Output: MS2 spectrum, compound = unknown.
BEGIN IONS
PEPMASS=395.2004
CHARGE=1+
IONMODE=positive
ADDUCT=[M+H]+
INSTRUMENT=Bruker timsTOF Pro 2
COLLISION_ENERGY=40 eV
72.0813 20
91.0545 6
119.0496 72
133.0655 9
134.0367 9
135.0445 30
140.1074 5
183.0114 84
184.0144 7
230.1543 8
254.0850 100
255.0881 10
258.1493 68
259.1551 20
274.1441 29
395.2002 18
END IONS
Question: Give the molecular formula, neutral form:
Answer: C20H30N2O4S
Question: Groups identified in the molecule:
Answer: amide; sulfonamide; benzene ring; pyrrolidine
Question: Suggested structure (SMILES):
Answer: CCN(CC)S(=O)(=O)c1ccc(C)c(C(=O)N2CCC3(CCCOC3)C2)c1
